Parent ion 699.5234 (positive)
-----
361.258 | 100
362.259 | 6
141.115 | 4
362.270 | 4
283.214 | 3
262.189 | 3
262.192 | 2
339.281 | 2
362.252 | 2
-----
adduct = [2M+Na]+
neutral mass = 338.2682
formula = C18H34N4O2
precursor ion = C36H68N8NaO4+
fragments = 361.258 C18H34N4NaO2+
rdbe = 4
smiles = CCCN1CCCC1C(=O)NC1CCN(C(=O)NC(C)(C)C)CC1
name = N-tert-butyl-4-(1-propylpyrrolidine-2-amido)piperidine-1-carboxamide
instrument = Bruker timsTOF Pro 2
collision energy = stepped 20/40/60 eV
ccs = 269.3
